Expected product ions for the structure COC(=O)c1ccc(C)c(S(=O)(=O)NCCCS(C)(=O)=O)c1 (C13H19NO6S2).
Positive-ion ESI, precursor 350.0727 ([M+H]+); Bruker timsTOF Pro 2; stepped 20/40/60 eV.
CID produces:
high (above 30% of base peak) at m/z 117.033 [C8H5O+] 318.047 [C12H16NO5S2+].
mid (5-30%) at m/z 77.037 [C6H5+] 89.039 [C7H5+] 91.055 [C7H7+] 123.997 [C6H4OS+] 134.991 [C7H3OS+] 152.076.
CCS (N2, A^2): 179.3
